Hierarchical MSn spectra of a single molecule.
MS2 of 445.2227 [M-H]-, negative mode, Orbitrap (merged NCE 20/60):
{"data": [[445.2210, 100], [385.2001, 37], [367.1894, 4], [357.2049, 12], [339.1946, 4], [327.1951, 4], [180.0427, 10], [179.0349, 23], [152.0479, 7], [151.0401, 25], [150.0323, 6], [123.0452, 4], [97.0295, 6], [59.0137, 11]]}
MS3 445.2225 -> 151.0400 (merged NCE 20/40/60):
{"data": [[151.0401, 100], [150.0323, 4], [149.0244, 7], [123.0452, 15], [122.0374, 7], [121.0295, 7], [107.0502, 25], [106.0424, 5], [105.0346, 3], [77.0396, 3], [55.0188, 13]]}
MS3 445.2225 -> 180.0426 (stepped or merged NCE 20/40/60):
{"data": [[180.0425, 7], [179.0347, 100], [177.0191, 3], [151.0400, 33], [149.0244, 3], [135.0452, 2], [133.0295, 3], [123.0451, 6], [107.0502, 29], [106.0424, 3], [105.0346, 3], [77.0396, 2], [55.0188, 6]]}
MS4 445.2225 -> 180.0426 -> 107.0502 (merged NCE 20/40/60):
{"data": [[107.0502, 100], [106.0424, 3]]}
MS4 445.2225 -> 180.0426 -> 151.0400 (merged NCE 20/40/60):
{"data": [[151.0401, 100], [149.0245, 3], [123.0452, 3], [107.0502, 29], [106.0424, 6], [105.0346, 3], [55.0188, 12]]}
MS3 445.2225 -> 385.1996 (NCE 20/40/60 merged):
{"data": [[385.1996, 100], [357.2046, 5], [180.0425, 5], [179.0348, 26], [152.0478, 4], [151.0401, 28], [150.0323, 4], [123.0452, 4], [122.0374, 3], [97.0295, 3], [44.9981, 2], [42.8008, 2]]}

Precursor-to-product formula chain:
C25H33O7- -(C17H26O4)-> C8H7O3-
C25H33O7- -(C16H25O3)-> C9H8O4- -(C2HO3)-> C7H7O-
C25H33O7- -(C16H25O3)-> C9H8O4- -(CHO)-> C8H7O3-
C25H33O7- -(C2H4O2)-> C23H29O5-
formula: C25H34O7
class: Organoheterocyclic compounds / Benzofurans
smiles: C1CC(C)C2(Cc3c(O)cc(CO)c(C=O)c3O2)C2(C)CC(O)C(OC(C)=O)C(C)(C)C12
reported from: Stachybotrys chartarum
